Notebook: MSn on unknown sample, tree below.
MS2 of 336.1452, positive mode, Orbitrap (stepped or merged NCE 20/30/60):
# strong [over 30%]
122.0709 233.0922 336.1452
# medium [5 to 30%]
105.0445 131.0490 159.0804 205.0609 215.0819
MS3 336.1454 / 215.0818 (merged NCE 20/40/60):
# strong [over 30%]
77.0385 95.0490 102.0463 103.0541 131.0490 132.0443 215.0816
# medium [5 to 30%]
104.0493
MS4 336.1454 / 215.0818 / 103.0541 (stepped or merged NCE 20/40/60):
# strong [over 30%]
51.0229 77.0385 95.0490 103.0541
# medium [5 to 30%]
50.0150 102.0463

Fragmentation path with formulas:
C18H18N5O2+, minus C6H7N3 gives C12H11N2O2+, minus C4H4N2O2 gives C8H7+
Q: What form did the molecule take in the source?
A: [M+H]+
Q: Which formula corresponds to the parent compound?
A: C18H17N5O2
Q: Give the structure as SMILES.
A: CCOc1cccc(-c2cc(C(=O)NN=Cc3cccnc3)[nH]n2)c1
Q: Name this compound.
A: 3-(3-ethoxyphenyl)-N'-(3-pyridinylmethylene)-1H-pyrazole-5-carbohydrazide
